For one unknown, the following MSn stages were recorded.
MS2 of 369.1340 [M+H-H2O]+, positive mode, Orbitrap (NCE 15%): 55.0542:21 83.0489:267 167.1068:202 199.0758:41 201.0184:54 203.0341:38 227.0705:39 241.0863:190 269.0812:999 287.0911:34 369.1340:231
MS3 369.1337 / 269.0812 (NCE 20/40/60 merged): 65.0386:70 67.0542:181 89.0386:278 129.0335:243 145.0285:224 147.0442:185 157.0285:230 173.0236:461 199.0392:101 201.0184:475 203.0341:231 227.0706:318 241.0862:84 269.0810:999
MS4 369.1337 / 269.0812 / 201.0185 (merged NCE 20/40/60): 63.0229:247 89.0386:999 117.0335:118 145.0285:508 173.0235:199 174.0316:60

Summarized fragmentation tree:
C21H21O6+, minus C5H8O2 gives C16H13O4+, minus C5H8 gives C11H5O4+
- Which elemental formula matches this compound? C21H22O7
- Proposed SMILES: CC=C(C)C(=O)OC(COc1c2occc2cc2ccc(=O)oc12)C(C)(C)O
- What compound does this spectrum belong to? Tomasin
